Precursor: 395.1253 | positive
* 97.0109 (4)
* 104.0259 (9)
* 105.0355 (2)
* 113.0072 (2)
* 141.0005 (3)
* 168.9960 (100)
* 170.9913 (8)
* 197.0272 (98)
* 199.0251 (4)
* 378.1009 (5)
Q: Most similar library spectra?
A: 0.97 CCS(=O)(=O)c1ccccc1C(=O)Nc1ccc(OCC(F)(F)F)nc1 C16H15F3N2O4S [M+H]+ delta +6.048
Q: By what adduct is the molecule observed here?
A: [M+NH4]+
Q: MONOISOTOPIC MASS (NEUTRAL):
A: 377.0933
Q: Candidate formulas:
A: C15H16F4N3O2P (-0.4 ppm), C11H19ClF3N5O2S (+3.9 ppm), C18H19NO6S (-4.9 ppm), C11H25ClN3O5PS (-7.0 ppm), C14H18F2N3O5P (-9.9 ppm); 129 CHNOPSFCl formulas within 10 ppm
Q: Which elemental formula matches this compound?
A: C18H19NO6S
Q: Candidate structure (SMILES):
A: CCS(=O)(=O)c1ccccc1C(=O)Nc1cccc(OCC(=O)OC)c1
Q: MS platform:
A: Bruker timsTOF Pro 2
Q: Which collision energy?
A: stepped 20/40/60 eV
Q: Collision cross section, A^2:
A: 254.2
